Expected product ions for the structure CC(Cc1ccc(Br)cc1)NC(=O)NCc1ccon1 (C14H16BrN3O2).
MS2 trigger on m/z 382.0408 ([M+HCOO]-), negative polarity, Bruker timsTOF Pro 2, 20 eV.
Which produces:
| m/z | rel. int. | ion |
|---|---|---|
| 68.0145 | 10 | C3H2NO- |
| 140.0465 | 65 | C5H6N3O2- |
| 166.0603 | 8 | C7H8N3O2- |
| 336.0340 | 100 | C14H15BrN3O2- |
| 382.0446 | 17 |  |
Collision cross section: 179.9
